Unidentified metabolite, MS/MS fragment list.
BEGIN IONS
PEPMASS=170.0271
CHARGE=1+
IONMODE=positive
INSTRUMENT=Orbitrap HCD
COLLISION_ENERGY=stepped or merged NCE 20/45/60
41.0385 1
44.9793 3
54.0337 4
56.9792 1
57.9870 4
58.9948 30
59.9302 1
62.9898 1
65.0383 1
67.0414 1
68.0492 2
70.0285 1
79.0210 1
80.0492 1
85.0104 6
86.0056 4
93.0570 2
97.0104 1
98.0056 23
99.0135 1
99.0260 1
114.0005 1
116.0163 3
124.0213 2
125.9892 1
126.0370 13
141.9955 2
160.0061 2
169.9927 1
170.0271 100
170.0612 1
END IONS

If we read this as [M+H]+, the neutral should be 170.0271 - 1.0073 = 169.0198 Da.
My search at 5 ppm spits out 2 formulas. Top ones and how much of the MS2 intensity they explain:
C7H7NO2S +0.4 ppm, 97%
C5HF2N5 -1.1 ppm, 0%
Annotation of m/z 98.0056 as C4H4NS+ requires C7H7NO2S; C5HF2N5 cannot supply it.
Most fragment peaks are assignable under C7H7NO2S, so it is kept (+0.4 ppm, RDBE 5).
Breaking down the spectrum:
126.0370 C6H8NS+, loss of carbon dioxide (CO2)
98.0056 C4H4NS+, loss of C3H4O2
86.0056 C3H4NS+, loss of C4H4O2
Assign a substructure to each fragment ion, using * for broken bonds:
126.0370 *c1cnc(C2CC2)s1
86.0056 *c1cnc(*)s1
Answer: C7H7NO2S, O=C(O)c1cnc(C2CC2)s1
